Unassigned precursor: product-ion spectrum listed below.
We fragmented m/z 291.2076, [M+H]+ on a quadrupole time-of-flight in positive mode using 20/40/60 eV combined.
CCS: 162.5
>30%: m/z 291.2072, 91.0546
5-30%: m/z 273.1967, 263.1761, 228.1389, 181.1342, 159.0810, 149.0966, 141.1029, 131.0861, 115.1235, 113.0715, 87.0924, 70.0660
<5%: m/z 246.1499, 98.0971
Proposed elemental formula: C17H26N2O2
Suggested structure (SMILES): CN(C)C1CCN(C(=O)C(C)(O)CCc2ccccc2)C1
Title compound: 1-[3-(dimethylamino)pyrrolidin-1-yl]-2-hydroxy-2-methyl-4-phenylbutan-1-one
